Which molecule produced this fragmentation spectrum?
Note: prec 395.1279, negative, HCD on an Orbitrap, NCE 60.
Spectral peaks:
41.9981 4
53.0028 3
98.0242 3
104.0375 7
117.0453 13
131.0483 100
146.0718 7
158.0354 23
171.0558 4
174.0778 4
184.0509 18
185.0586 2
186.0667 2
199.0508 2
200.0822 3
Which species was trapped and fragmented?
[M-H]-
Formula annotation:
C19H20N6O2S
Which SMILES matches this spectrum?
Cn1nnnc1-c1cccc(NC(=O)CCC(=O)N2CCc3sccc3C2)c1
